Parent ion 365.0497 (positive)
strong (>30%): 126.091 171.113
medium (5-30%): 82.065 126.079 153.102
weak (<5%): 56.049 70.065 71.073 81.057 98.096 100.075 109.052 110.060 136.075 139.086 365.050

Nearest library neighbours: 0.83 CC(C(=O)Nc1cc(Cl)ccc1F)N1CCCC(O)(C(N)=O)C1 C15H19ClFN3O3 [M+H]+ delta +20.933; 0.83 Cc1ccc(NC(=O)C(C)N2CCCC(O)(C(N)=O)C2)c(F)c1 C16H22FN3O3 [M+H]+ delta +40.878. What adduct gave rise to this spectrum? [M+H]+. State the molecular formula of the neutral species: C14H18Cl2N2O3S. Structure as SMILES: NC(=O)C1(O)CCCN(CC[S+]([O-])c2cc(Cl)ccc2Cl)C1. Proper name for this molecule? 1-[2-(2,5-dichlorobenzenesulfinyl)ethyl]-3-hydroxypiperidine-3-carboxamide. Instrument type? Orbitrap ID-X. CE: stepped or merged NCE 20/30/60.
